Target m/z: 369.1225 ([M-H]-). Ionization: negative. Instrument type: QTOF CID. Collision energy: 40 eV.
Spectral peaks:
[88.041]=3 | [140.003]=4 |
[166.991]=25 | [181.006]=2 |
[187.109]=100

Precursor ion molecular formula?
C17H22ClN2O5-
Give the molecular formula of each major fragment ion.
187.109 C8H15N2O3-; 166.991 C8H4ClO2-; 140.003 C7H5ClO-
Which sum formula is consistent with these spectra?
C17H23ClN2O5
Index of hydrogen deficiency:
7
Structure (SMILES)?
COc1ccc(Cl)cc1CC(=O)N1CCOC(CN(C)CC(=O)O)C1
So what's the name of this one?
2-[({4-[2-(5-chloro-2-methoxyphenyl)acetyl]morpholin-2-yl}methyl)(methyl)amino]acetic acid
